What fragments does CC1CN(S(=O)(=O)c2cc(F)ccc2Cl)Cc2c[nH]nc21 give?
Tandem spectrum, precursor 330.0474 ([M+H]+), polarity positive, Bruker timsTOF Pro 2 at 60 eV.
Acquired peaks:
80.050 [28] 81.045 [68] 82.066 [26] 94.066 [6] 95.061 [8] [C5H7N2+] 107.061 [23] 108.069 [26] 108.985 [7] [C6H2Cl+] 109.077 [100] 128.991 [21] [C6H3ClF+] 136.088 [6] 156.997 [7]
Collision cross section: 176.3
